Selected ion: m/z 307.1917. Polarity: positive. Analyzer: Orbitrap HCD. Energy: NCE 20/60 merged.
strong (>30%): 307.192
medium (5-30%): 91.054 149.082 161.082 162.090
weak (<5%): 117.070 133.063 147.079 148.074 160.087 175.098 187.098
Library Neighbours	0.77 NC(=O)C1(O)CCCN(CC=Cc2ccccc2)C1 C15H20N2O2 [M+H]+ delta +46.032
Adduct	[M+H]+
Neutral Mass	306.1844
Formula	C19H22N4
Fragments	187.098 C10H11N4+, 162.090 C8H10N4+, 161.082 C8H9N4+, 160.087 C9H10N3+, 149.082 C7H9N4+, 117.070 C9H9+, 91.054 C7H7+
Diagnostic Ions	91.054 = benzyl/tropylium
Name	4-benzyl-1-{3-methyl-3H-imidazo[4,5-b]pyridin-2-yl}piperidine
Smiles	Cn1c(N2CCC(Cc3ccccc3)CC2)nc2cccnc21
